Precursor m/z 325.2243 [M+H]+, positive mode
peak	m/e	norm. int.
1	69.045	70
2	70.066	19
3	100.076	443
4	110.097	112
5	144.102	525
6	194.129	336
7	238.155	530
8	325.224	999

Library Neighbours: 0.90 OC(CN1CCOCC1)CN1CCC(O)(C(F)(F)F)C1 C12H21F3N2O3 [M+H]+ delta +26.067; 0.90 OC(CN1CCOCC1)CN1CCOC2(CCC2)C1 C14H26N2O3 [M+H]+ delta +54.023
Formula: C16H28N4O3
Diagnostic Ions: 100.076 = methylene-morpholinium
Smiles: c1(C)noc(C2(C)CCN(CC(O)CN3CCOCC3)CC2)n1
Instrument: Bruker timsTOF Pro 2
Collision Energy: 20/40/60 eV combined
Ccs: 178.9
